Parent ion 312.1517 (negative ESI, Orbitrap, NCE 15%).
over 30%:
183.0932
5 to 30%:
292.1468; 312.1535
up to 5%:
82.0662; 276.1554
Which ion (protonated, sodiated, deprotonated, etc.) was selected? [M-H]-
Which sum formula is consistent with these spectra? C18H20FN3O
Product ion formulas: 292.1468 C18H18N3O-, 183.0932 C12H11N2-, 82.0662 C5H8N-
Report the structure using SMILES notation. Cc1cc(NC(=O)NC2CC(C)(F)C2)ccc1-c1ccncc1
